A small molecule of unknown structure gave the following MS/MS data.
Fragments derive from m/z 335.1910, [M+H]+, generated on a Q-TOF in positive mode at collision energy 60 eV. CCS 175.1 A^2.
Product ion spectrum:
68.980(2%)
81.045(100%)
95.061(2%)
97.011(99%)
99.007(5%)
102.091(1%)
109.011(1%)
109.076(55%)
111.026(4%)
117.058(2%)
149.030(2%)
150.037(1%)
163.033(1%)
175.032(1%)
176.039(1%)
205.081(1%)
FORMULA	C17H26N4OS
GROUPS	secondary amine, tertiary amine, morpholine, thiophene, pyrazole
SMILES	C(CNCc1cnn(CC)c1)(c1cccs1)N1CCOC(C)C1
